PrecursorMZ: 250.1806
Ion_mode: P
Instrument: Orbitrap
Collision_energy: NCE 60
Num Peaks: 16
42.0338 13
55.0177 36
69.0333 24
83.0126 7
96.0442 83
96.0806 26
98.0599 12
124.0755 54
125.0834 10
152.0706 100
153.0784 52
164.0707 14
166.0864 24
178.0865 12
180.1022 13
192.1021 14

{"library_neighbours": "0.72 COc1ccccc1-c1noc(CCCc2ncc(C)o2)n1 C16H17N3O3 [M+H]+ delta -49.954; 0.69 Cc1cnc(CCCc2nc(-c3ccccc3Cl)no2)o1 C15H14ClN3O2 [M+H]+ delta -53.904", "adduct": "[M+H]+", "formula": "C15H23NO2"}
